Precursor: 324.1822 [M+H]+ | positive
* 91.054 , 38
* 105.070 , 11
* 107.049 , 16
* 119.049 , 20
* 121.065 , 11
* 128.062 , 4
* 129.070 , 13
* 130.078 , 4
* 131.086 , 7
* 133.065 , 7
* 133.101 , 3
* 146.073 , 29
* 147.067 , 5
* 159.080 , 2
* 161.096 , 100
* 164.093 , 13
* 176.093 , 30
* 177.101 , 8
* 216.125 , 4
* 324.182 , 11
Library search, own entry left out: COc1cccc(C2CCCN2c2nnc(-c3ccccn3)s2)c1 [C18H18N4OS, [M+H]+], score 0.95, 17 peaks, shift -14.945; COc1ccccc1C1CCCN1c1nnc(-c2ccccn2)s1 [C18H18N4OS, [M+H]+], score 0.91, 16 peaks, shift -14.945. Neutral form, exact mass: 323.1746. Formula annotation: C18H21N5O. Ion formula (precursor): C18H22N5O+. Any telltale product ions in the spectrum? 91.054 = benzyl/tropylium. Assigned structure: C1CCN(c2nc(C)nc3c2cnn3C)C1c1cccc(OC)c1. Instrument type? Orbitrap ID-X. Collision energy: NCE 45%.
